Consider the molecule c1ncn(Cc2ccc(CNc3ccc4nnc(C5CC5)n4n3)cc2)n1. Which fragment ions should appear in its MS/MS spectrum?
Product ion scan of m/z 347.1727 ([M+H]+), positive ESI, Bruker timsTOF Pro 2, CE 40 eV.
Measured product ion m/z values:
91.0543 ... 91%,
105.0701 ... 100%,
118.0654 ... 66%,
137.0592 ... 22%,
148.0625 ... 17%,
149.0701 ... 43%,
159.0671 ... 18%,
161.0829 ... 20%,
162.0784 ... 13%,
172.0886 ... 20%,
174.0777 ... 66%,
187.0855 ... 18%,
249.1140 ... 26%,
250.1121 ... 12%,
278.1408 ... 58%,
347.1725 ... 17%
